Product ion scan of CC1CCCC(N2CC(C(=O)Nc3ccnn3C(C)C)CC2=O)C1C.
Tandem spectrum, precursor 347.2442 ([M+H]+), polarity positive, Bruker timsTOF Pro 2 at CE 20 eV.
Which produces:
140.1440,0.27 C9H18N+
166.0613,0.09 C7H8N3O2+
195.0880,0.24 C8H11N4O2+
208.1083,0.09 C10H14N3O2+
237.1350,0.16 C11H17N4O2+
305.1977,0.28 C16H25N4O2+
347.2449,1.00 C19H31N4O2+
CCS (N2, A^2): 185.9
